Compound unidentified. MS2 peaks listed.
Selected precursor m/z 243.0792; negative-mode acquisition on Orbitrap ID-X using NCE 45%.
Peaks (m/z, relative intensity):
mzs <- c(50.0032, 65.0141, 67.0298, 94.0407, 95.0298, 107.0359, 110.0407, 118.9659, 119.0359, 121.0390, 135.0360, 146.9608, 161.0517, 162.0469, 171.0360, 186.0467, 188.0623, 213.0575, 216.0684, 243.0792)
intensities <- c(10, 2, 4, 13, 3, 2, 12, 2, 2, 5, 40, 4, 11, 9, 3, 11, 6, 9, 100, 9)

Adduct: [M-H]-
Formula: C11H9FN6
Groups: aniline nitrogen, benzene ring, pyrazole, pyrimidine, aryl fluoride
Smiles: Nc1ncnc2n[nH]c(Nc3ccc(F)cc3)c12
